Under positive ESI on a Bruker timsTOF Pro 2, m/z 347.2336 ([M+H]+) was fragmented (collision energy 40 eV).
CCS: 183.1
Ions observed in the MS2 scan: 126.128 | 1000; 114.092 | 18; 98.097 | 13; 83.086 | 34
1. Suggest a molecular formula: C20H30N2O3
2. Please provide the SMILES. CC1CCCCN1CCOc1ccccc1C(=O)NCC1CCOC1
